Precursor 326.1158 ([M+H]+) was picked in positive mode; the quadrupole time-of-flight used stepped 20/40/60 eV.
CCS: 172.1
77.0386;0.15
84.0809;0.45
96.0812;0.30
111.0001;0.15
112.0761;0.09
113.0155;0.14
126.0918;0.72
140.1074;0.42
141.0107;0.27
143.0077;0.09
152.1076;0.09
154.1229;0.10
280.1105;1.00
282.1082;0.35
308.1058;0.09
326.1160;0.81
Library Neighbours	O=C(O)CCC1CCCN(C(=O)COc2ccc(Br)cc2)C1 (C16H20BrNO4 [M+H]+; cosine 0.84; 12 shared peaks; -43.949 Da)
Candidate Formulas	C16H20ClNO4 (+1.3 ppm), C14H22ClF2NOS (+2.0 ppm), C11H20ClF4NO3 (+5.4 ppm), C19H16FNO3 (-8.9 ppm); 56 CHNOPSFCl formulas within 10 ppm
Formula	C16H20ClNO4
Fragments	280.1105 C15H19ClNO2+; 126.0918 C7H12NO+; 84.0809 C5H10N+
Diagnostic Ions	84.0809 = tetrahydropyridinium (piperidine type), 77.0386 = phenyl
Smiles	O=C(O)CCC1CCCN(C(=O)COc2ccccc2Cl)C1
